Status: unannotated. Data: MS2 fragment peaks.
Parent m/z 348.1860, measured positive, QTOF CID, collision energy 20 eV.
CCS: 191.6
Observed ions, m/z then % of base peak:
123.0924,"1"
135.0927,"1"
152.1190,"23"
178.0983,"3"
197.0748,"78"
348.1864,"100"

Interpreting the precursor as [M+H]+ gives M = 348.1860 - 1.0073, i.e. 347.1787 Da.
Taking C17H25N5OS from the 35 candidates at 10 ppm (+2.1 ppm error, RDBE 8).
Fragment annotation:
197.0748 C9H13N2OS+, loss of C8H13N3
152.1190 C8H14N3+, loss of C9H12N2OS
Q: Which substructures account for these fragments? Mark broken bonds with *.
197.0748 *C(=O)Nc1sc(C)nc1CC(C)C
152.1190 *N1CCC(c2cnn(C)c2)C1
Best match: Cc1nc(CC(C)C)c(NC(=O)N2CCC(c3cnn(C)c3)C2)s1 [C17H25N5OS]
